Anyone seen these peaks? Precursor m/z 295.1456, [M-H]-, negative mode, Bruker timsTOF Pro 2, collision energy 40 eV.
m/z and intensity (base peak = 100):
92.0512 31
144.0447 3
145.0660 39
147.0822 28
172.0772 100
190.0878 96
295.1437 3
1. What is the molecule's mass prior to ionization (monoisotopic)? 296.1525
2. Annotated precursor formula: C18H19N2O2-
3. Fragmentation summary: 190.0878 C11H12NO2-, 172.0772 C11H10NO-, 147.0822 C10H11O-, 145.0660 C10H9O-, 92.0512 C6H6N-
4. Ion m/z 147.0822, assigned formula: C10H11O-
5. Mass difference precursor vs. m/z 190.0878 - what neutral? C7H7N
6. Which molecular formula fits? C18H20N2O2
7. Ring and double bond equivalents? 10
8. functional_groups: amide, phenol, benzene ring, pyridine
9. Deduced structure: O=C(NCCc1cccnc1)c1ccc2c(c1O)CCCC2
